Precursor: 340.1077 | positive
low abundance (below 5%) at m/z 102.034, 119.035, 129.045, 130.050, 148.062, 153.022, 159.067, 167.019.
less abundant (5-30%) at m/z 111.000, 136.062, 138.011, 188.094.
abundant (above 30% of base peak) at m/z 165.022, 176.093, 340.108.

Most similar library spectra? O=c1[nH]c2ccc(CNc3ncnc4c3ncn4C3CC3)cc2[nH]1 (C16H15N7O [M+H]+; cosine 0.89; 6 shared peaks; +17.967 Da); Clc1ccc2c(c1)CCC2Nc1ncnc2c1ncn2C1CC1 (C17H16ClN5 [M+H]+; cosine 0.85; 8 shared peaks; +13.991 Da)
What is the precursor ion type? [M+H]+
Monoisotopic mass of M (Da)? 339.0999
Which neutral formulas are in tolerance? C11H11F2N9O2 (+0.1 ppm), C16H14ClN7 (+1.5 ppm), C7H20Cl2FN7O3 (+4.6 ppm); 72 CHNOPSFCl formulas within 10 ppm
Composition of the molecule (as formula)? C16H14ClN7
Which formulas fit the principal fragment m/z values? 188.094 C9H10N5+; 176.093 C8H10N5+; 165.022 C8H6ClN2+; 136.062 C5H6N5+
Structure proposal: Clc1ccc2[nH]c(CNc3ncnc4c3ncn4C3CC3)nc2c1
Compound: N-[(5-chloro-1H-1,3-benzodiazol-2-yl)methyl]-9-cyclopropyl-9H-purin-6-amine
Which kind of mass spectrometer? Bruker timsTOF Pro 2
CE: stepped 20/40/60 eV
Collision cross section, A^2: 182.6
